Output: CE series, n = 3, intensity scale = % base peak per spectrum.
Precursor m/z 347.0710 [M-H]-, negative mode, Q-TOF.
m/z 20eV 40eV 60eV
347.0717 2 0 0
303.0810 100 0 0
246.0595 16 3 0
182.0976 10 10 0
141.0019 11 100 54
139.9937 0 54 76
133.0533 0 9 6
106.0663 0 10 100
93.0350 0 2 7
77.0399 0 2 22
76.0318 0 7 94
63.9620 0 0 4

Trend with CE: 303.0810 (C15H15N2O3S-) dominant early, 106.0663 (C7H8N-) dominant late.
fragments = 303.0810 C15H15N2O3S-; 246.0595 C13H12NO2S-; 141.0019 C6H5O2S-; 139.9937 C6H4O2S-; 106.0663 C7H8N-; 77.0399 C6H5-; 76.0318 C6H4-
formula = C16H16N2O5S
smiles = O=C(NC)c1ccc(S(=O)(=O)Nc2cccc(CC(=O)O)c2)cc1
